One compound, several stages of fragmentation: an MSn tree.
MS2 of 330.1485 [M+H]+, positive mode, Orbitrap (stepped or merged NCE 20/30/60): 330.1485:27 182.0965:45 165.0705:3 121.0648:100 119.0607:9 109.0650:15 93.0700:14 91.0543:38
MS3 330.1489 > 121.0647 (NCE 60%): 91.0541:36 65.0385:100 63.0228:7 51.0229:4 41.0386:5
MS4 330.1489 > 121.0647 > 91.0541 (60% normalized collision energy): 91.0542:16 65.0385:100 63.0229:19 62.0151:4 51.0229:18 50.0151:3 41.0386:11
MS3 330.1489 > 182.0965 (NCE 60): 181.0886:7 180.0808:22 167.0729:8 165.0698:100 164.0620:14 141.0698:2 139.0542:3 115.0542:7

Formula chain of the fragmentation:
C22H20NO2+ -(C14H11NO)-> C8H9O+ -(CH2O)-> C7H7+
C22H20NO2+ -(C9H8O2)-> C13H12N+
Q: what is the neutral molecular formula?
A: C22H19NO2
Q: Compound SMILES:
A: c1cccc2c1-c1ccc(NC(=O)Cc3ccccc3OC)cc1C2
